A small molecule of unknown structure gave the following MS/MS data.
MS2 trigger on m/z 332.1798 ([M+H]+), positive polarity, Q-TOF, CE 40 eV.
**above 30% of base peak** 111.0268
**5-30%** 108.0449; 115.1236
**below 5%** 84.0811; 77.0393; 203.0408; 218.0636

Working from [M+H]+: M = 332.1798 - 1.0073 = 331.1725 Da.
Accurate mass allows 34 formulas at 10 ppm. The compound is C18H25N3OS (+2.1 ppm, 8 rings plus double bonds).
Interpretation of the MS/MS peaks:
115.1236 C6H15N2+, loss of C12H11NOS
111.0268 C6H7S+, loss of C12H19N3O
108.0449 C6H6NO+, loss of C12H20N2S
Bond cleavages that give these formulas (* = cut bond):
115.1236 *N(C)CC1CCN(*)C1
111.0268 *Cc1ccc(C)s1
108.0449 *C(=O)c1c[nH]cc1C
Pretty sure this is Cc1ccc(CN2CCC(CN(C)C(=O)c3c[nH]cc3C)C2)s1 - formula checks out as C18H25N3OS.
